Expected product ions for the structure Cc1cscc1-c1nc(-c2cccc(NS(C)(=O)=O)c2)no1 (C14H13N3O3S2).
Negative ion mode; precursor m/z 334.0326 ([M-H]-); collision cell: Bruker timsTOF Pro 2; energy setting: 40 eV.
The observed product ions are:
91.031 12
130.041 15
131.048 9
132.057 17
165.013 100
209.027 30
255.047 11
256.055 10
Ion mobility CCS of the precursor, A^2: 182.3
